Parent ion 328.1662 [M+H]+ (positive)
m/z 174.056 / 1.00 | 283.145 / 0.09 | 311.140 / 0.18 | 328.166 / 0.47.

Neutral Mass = 327.1583
Formula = C18H21N3O3
Smiles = c1cc2c(cc1C(=O)N1CC3CCCC3(C(N)=O)C1)CCC(=O)N2
Instrument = Bruker timsTOF Pro 2
Collision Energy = 20 eV
Ccs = 180.5
